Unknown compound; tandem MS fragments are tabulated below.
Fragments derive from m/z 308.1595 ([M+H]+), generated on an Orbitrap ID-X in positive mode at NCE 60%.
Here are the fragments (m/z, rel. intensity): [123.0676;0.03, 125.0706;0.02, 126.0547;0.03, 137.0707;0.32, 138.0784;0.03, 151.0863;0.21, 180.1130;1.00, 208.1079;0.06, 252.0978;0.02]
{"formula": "C15H21N3O4", "smiles": "COc1cc(N2CCN(C(=O)OC(C)(C)C)CC2=O)ccn1"}
